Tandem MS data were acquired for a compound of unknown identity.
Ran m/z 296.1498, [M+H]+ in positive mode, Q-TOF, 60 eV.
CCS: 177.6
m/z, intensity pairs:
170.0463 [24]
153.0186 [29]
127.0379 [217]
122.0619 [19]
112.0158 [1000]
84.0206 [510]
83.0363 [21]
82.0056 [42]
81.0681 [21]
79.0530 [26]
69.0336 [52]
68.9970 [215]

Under [M+H]+, neutral M equals 296.1498 - 1.0073 = 295.1425 Da.
18 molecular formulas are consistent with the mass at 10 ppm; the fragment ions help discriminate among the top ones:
C8H21N7O3S -0.5 ppm, 99%
C15H21NO5 +1.9 ppm, 100%
C13H23F2NO2S +2.6 ppm, 100%
Result: C15H21NO5 (+1.9 ppm, RDBE 6). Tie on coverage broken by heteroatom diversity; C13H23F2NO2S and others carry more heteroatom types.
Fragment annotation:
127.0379 C6H7O3+, loss of C9H15NO2
112.0158 C5H4O3+, loss of C10H18NO2
84.0206 C4H4O2+, loss of C11H18NO3
82.0056 C4H2O2+, loss of C11H20NO3
69.0336 C4H5O+, loss of C11H17NO4
Possible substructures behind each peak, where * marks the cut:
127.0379 *c1cc(=O)c(OC)co1
112.0158 *Oc1coc(*)cc1=O
69.0336 *C(C)OC(*)C
Confirmed: COc1coc(C(=O)NCC2CC(C)OC(C)C2)cc1=O (C15H21NO5).
